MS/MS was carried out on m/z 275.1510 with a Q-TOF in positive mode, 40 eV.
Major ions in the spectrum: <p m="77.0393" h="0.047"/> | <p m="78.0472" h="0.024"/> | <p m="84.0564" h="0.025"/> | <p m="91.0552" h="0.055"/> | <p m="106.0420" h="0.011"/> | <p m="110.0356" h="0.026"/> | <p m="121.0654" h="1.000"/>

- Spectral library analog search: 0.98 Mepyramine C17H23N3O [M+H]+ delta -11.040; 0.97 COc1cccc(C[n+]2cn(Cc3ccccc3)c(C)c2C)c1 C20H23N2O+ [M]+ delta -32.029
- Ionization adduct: [M+H]+
- What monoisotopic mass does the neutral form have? 274.1430
- Formulas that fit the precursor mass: C6H20ClFN8O (+1.7 ppm), C14H18N4O2 (+2.7 ppm), C14H26OS2 (+4.4 ppm), C9H18F4N4O (+7.5 ppm); 13 CHNOPSFCl formulas within 10 ppm
- Anyone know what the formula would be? C14H18N4O2
- Major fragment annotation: 121.0654 C8H9O+; 91.0552 C7H7+; 77.0393 C6H5+
- Putative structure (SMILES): CCn1nnc(C)c1C(=O)NCc1ccc(OC)cc1
